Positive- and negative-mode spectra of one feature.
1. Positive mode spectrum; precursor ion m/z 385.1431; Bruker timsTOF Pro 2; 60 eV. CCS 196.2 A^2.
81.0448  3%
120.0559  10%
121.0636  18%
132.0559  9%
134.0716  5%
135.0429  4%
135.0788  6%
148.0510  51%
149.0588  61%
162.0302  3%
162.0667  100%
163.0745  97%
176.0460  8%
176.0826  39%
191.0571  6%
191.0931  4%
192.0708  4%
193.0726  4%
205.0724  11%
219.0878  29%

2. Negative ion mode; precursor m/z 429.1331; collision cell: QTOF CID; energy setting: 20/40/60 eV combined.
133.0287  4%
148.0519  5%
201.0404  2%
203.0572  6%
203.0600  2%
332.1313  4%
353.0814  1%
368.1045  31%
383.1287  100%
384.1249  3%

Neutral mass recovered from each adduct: 384.1358 from 385.1431 as [M+H]+, 384.1349 from 429.1331 as [M+HCOO]-.
{"formula": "C20H21ClN4O2", "fragments": "from the [M+H]+ precursor, 219.0878 C10H11N4O2+; 205.0724 C9H9N4O2+; 148.0510 C7H6N3O+; 132.0559 C7H6N3+; 120.0559 C6H6N3+", "smiles": "Cn1cnc2[nH]c(=O)cc(C(=O)N3CCC(c4ccc(Cl)cc4)C3(C)C)c21"}
